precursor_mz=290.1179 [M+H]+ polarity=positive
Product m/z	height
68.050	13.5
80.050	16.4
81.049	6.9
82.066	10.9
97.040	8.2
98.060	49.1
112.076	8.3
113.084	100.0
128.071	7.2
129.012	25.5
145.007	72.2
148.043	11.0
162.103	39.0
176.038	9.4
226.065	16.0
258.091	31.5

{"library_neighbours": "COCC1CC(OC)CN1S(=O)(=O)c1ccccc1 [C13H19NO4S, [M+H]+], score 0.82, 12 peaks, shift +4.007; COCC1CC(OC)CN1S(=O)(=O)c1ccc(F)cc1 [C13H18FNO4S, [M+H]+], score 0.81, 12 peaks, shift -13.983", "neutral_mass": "289.1096", "formula": "C11H19N3O4S", "fragments": "145.007 C4H5N2O2S+; 113.084 C6H11NO+; 98.060 C5H8NO+", "groups": "methoxy; sulfonamide; pyrrolidine; pyrazole", "smiles": "COCC1CC(OC)CN1S(=O)(=O)c1cnn(C)c1", "instrument": "Bruker timsTOF Pro 2", "collision_energy": "stepped 20/40/60 eV", "ccs": "157.2"}
